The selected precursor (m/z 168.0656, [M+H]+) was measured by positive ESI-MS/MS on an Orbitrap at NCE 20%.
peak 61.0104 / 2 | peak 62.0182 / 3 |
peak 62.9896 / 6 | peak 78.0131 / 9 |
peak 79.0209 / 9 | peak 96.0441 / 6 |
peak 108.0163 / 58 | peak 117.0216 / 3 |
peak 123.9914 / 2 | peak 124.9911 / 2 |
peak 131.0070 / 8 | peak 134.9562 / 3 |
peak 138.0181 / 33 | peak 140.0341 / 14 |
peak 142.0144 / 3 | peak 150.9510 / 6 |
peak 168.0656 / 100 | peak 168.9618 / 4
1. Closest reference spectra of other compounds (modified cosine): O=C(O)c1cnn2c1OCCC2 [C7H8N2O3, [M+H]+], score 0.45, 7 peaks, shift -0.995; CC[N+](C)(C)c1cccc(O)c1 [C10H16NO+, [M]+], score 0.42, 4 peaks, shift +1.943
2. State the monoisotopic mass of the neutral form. 167.0582
3. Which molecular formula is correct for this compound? C8H9NO3
